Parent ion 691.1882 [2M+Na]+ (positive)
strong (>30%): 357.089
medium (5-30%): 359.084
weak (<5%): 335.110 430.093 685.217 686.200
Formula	C16H18N2O4S
Instrument	Bruker timsTOF Pro 2
Collision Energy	20 eV
Ccs	239.4
